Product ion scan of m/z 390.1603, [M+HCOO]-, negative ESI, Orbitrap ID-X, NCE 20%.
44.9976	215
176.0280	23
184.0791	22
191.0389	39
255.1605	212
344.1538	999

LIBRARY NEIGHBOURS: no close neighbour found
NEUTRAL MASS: 345.1623
CANDIDATE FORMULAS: C17H23N5OS (-0.7 ppm), C9H27N7O3S2 (+1.2 ppm), C9H25ClFN9S (-1.5 ppm), C14H21F2N5O3 (+2.5 ppm), C15H30Cl2FNO2 (-4.8 ppm); 24 CHNOPSFCl formulas within 5 ppm
FORMULA: C17H23N5OS
FRAGMENTS: 344.1538 C17H22N5OS-; 191.0389 C8H7N4S-
NEUTRAL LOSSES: CH2O2 (formic acid from the adduct) to 344.1538
GROUPS: amide, thioether, benzene ring
SMILES: CC1CCCCC1NC(=O)CSc1nnc(-c2ccccc2)n1N
